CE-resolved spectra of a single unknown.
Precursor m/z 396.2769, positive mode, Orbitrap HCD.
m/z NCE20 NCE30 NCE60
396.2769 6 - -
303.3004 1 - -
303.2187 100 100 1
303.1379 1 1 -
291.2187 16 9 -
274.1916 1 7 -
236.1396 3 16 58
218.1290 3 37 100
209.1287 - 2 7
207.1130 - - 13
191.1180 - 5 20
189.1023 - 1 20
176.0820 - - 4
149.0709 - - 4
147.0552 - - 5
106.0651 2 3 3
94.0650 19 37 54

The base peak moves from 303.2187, C17H27N4O+, at the lowest energy to 218.1290, C12H16N3O+, at the highest.
{"adduct": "[M+H]+", "formula": "C23H33N5O", "smiles": "CCCn1nc(C(=O)N2CCCCC2)c2c1CCC(NCCc1ccncc1)C2"}
